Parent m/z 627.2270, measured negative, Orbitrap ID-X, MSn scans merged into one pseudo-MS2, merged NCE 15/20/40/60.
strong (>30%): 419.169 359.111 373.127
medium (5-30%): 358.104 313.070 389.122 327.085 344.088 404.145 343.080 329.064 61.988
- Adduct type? [M+HCOO]-
- Which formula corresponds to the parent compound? C28H38O13
- Write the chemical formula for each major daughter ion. 419.169 C22H27O8-, 389.122 C20H21O8-, 373.127 C20H21O7-, 359.111 C19H19O7-, 358.104 C19H18O7-
- Compound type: Lignans, neolignans and related compounds > Lignan glycosides
- Molecular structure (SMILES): COc1cc(C2c3cc(OC)c(OC4OC(CO)C(O)C(O)C4O)c(OC)c3CC(CO)C2CO)cc(OC)c1O
